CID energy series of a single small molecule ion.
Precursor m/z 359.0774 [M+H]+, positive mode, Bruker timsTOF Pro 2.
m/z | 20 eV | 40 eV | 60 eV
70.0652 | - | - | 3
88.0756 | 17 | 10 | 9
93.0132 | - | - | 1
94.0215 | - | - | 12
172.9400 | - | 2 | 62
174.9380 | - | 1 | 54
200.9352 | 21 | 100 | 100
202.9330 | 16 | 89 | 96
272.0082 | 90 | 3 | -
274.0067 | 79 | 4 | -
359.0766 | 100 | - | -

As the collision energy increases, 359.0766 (C15H21BrFN2O2+) gives way to 200.9352 (C7H3BrFO+) as the dominant ion.
Which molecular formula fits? C15H20BrFN2O2
Proposed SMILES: CC(C)(CNC(=O)c1ccc(F)cc1Br)N1CCOCC1
